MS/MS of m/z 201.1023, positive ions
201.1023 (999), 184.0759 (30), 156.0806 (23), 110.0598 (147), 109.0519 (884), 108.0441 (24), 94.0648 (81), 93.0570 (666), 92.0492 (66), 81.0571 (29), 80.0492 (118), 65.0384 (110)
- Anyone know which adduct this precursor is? [M+H]+
- What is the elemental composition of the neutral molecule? C12H12N2O
- Write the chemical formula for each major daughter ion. 110.0598 C6H8NO+, 109.0519 C6H7NO+, 93.0570 C6H7N+, 80.0492 C5H6N+, 65.0384 C5H5+
- Identify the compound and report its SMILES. Oc1ccccc1NCc1ccccn1
- Instrument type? Orbitrap ID-X
- Energy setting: merged NCE 20/30/60
